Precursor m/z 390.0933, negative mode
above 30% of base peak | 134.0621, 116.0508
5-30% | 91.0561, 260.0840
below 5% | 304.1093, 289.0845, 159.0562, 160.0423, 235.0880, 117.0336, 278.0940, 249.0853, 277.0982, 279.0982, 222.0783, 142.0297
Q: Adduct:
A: [M-H]-
Q: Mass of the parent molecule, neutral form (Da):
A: 391.1002
Q: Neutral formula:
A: C18H18FN3O4S
Q: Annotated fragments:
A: 304.1093 C18H14N3O2-, 235.0880 C15H11N2O-, 159.0562 C9H7N2O-, 116.0508 C8H6N-
Q: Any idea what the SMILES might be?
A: NC(=O)c1ccc(CC(=O)Nc2cc(N3CCCS3(=O)=O)ccc2F)cc1
Q: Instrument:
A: Bruker timsTOF Pro 2
Q: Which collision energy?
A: 60 eV
Q: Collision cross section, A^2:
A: 195.8
